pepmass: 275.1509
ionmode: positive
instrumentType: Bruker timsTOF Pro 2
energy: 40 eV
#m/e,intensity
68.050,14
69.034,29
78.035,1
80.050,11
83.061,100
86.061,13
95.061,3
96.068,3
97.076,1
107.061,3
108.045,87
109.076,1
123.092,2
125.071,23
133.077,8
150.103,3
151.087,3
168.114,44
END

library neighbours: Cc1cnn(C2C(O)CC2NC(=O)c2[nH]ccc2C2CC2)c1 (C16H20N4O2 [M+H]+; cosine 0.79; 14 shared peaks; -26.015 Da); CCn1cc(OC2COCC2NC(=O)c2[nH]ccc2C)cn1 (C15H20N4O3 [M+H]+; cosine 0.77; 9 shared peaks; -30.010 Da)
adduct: [M+H]+
candidate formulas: C11H19FN4O3 (-1.8 ppm), C14H18N4O2 (+2.4 ppm), C12H23N2O3P (-3.7 ppm), C11H22ClF3N2 (+4.6 ppm), C8H20F2N4O4 (-6.0 ppm); 13 CHNOPSFCl formulas within 10 ppm
formula: C14H18N4O2
fragments: 168.114 C8H14N3O+; 125.071 C6H9N2O+; 108.045 C6H6NO+; 86.061 C4H8NO+; 83.061 C4H7N2+; 80.050 C5H6N+; 69.034 C4H5O+; 68.050 C4H6N+
smiles: n1cc(C)cn1C1C(O)CC1NC(=O)c1[nH]ccc1C
